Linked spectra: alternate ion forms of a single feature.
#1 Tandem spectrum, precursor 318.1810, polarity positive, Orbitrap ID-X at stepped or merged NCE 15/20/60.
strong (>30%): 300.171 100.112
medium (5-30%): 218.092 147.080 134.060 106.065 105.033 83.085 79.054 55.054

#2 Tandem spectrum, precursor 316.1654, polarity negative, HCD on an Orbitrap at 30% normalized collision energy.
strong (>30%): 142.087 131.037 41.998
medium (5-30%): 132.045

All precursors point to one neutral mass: 317.1737 from 318.1810 as [M+H]+, 317.1727 from 316.1654 as [M-H]-.
FORMULA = C17H23N3O3
FRAGMENTS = from the [M+H]+ precursor, 300.171 C17H22N3O2+; 106.065 C7H8N+; 100.112 C6H14N+; 83.085 C6H11+; 55.054 C4H7+
NAME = 3-(3-hydroxy-2,3-dimethylbutan-2-yl)-1-(3-methyl-5-phenyl-1,2-oxazol-4-yl)urea
SMILES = Cc1noc(-c2ccccc2)c1NC(=O)NC(C)(C)C(C)(C)O
